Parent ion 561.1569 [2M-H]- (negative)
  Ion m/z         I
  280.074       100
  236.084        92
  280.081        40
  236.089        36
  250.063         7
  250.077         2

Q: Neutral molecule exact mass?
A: 281.0819
Q: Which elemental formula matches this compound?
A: C14H16ClNO3
Q: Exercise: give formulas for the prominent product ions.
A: 280.074 C14H15ClNO3-, 250.063 C13H13ClNO2-, 236.084 C13H15ClNO-
Q: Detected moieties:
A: carboxylic acid; amide; benzene ring; pyrrolidine; aryl chloride
Q: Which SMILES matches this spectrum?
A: CC1(C(=O)O)CCN(C(=O)c2cc(C)cc(Cl)c2)C1
Q: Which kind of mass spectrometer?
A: Bruker timsTOF Pro 2
Q: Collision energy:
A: 40 eV
Q: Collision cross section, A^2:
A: 229.4
